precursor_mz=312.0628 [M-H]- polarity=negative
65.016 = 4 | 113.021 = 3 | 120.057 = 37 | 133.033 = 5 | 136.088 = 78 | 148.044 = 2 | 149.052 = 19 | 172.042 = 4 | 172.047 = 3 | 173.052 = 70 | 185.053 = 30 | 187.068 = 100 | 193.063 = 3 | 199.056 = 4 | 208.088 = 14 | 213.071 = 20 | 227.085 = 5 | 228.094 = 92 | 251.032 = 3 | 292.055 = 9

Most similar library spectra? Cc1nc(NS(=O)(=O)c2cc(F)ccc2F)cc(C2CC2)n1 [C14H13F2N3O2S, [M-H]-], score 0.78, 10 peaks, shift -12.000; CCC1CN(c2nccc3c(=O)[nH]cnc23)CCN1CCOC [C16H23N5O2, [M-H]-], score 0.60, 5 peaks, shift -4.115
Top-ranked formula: C13H13F2N3O2S
What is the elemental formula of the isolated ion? C13H12F2N3O2S-
What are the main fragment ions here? 292.055 C13H11FN3O2S-, 136.088 C7H10N3-, 120.057 C6H6N3-
In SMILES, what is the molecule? CCc1cc(NS(=O)(=O)c2ccc(F)cc2F)nc(C)n1
Which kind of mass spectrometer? Bruker timsTOF Pro 2
Which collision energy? 40 eV
CCS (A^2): 167.1
